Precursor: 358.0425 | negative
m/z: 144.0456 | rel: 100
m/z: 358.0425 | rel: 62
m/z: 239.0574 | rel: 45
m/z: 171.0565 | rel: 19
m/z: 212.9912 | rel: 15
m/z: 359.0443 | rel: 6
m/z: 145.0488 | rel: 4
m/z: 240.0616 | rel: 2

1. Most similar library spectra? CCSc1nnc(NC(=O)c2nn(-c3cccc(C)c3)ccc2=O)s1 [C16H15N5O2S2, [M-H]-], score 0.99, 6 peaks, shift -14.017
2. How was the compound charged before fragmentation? [M-H]-
3. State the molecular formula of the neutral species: C15H13N5O2S2
4. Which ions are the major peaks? 171.0565 C10H7N2O-
5. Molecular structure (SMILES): n1nc(SCC)sc1NC(=O)c1nn(-c2ccccc2)ccc1=O
6. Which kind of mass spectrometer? Bruker timsTOF Pro 2
7. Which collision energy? 20 eV
8. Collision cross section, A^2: 193.7
